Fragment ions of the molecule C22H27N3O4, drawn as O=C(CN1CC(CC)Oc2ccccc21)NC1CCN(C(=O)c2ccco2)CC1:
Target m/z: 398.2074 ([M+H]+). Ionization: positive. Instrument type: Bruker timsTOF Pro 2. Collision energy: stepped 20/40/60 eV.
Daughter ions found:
strong (>30%): 176.1077 398.2081
medium (5-30%): 134.0605 147.0685
weak (<5%): 95.0130 120.0448 122.0604 160.0765 161.0836 163.0994
